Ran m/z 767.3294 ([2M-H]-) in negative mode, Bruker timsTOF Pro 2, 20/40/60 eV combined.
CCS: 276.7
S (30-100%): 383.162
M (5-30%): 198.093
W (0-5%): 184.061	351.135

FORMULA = C21H24N2O5
SMILES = COC1(CNC(=O)c2cccn(Cc3cccc(C)c3)c2=O)CC(C(=O)O)C1
